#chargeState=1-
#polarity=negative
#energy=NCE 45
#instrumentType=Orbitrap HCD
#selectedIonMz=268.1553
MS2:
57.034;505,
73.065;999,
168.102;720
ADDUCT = [M-H]-
CANDIDATE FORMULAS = C14H23NO4 (-0.5 ppm), C7H23N7O2S (-3.0 ppm), C8H24N5O3P (+3.3 ppm), C15H24FNS (+4.6 ppm), C11H24FNO5 (-4.7 ppm); 7 CHNOPSFCl formulas within 5 ppm
FORMULA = C14H23NO4
PRECURSOR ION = C14H22NO4-
FRAGMENTS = 73.065 C4H9O-, 57.034 C3H5O-
RDBE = 4
GROUPS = carboxylic acid, carbamate, piperidine
SMILES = C=CCC1(C(=O)O)CCN(C(=O)OC(C)(C)C)CC1
